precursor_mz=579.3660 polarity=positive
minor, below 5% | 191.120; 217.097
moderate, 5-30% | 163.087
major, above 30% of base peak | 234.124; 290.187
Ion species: [2M+H]+. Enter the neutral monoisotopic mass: 289.1790. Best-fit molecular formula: C16H23N3O2. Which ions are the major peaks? 290.187 C16H24N3O2+; 234.124 C12H16N3O2+; 163.087 C9H11N2O+. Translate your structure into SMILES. CN1CCC(Nc2ccc(C(=O)NC(C)(C)C)cc2)C1=O. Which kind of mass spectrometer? Bruker timsTOF Pro 2. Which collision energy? 40 eV. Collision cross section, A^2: 246.3.
